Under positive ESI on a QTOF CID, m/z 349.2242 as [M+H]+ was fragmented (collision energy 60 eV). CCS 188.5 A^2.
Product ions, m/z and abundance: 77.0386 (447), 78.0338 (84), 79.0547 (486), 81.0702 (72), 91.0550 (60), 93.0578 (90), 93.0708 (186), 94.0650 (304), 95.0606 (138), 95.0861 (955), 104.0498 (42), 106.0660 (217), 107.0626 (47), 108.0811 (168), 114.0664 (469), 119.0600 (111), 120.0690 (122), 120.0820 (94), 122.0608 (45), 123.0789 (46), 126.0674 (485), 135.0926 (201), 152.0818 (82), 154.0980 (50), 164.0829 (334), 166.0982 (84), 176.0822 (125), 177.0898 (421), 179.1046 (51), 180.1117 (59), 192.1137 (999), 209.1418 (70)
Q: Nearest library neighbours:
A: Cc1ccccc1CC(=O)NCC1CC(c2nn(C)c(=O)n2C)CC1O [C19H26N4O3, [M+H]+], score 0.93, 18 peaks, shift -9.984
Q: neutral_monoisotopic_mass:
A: 348.2161
Q: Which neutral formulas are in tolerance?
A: C18H28N4O3 (+2.2 ppm), C16H33N2O4P (-2.5 ppm), C18H31ClF2N2 (+7.3 ppm), C14H24N10O (+10.0 ppm), C18H33FO3S (+10.0 ppm); 22 CHNOPSFCl formulas within 10 ppm
Q: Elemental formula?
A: C18H28N4O3
Q: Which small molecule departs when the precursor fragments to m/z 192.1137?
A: C8H15NO2
Q: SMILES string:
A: Cn1nc(C2CC(O)C(CNC(=O)CC3=CCCCC3)C2)n(C)c1=O
